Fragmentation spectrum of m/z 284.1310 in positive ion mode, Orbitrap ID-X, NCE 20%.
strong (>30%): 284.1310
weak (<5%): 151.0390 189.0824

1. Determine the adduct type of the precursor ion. [M+H]+
2. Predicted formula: C15H14FN5
3. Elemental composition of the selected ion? C15H15FN5+
4. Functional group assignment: aniline nitrogen; benzene ring; imidazole; pyrimidine; aryl fluoride
5. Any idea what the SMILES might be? CCc1cc(Nc2cc(-n3ccnc3)ncn2)ccc1F
